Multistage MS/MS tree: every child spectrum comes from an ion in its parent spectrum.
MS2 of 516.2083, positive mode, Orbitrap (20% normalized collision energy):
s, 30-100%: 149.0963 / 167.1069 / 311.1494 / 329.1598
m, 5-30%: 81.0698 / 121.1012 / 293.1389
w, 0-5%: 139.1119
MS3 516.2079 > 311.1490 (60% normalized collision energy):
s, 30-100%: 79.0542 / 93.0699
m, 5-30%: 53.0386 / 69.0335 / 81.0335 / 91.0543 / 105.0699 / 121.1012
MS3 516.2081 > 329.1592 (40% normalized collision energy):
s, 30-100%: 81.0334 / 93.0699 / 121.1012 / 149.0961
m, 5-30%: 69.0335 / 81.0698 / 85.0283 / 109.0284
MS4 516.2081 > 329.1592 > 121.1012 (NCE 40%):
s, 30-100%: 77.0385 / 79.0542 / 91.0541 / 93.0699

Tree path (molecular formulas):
C23H34NO12+ -(C7H11NO6)-> C16H23O6+
C23H34NO12+ -(C7H9NO5)-> C16H25O7+ -(C7H12O7)-> C9H13+
Question: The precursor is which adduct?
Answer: [M+NH4]+
Question: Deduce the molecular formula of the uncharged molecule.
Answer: C23H30O12
Question: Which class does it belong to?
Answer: Saccharolipids
Question: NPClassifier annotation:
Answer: Shikimates and Phenylpropanoids; Phenolic acids (C6-C1); Gallotannins
Question: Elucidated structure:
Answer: CC(C)(O)C1CC=C(C(=O)OCC2OC(Oc3c(O)cc(C(=O)O)cc3O)C(O)C(O)C2O)CC1
